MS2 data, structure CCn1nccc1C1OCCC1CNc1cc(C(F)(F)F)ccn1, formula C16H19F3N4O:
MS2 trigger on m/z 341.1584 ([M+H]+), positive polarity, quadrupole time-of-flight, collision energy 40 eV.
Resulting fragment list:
W (≤ 5 %): 136.1004,94.0657 [C6H8N+],109.0773,179.1191 [C10H15N2O+],148.0379 [C6H5F3N+]
M (5–30 %): 121.0770,137.1084,149.1083,146.0221 [C6H3F3N+]
S (> 30 %): 175.0485 [C7H6F3N2+],167.1190 [C9H15N2O+]
